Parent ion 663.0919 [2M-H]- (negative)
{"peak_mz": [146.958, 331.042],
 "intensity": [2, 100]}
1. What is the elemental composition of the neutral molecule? C12H16N2O5S2
2. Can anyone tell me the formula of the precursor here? C24H31N4O10S4-
3. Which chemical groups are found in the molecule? carboxylic acid; amide; sulfonamide; piperidine; thiophene
4. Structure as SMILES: O=C(O)C1CCN(C(=O)CNS(=O)(=O)c2cccs2)CC1
5. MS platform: Bruker timsTOF Pro 2
6. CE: 20 eV
7. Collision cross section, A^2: 239.9
